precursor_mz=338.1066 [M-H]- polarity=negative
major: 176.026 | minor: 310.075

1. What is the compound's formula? C19H18ClN3O
2. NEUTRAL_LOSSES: C2H4 (ethylene) to 310.075
3. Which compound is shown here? 4-(4-CHLOROPHENYL)-1-ETHYL-N-[(PYRIDIN-3-YL)METHYL]-1H-PYRROLE-2-CARBOXAMIDE
4. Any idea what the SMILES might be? CCn1cc(-c2ccc(Cl)cc2)cc1C(=O)NCc1cccnc1
5. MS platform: Orbitrap ID-X
6. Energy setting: NCE 60%
